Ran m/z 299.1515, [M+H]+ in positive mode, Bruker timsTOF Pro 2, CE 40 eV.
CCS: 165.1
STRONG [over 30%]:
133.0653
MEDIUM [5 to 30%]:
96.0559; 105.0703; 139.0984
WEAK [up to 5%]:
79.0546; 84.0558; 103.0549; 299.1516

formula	C16H18N4O2
groups	amide; benzene ring
smiles	Cc1nnc2n1CCN(C(=O)Cc1ccc3c(c1)CCO3)C2
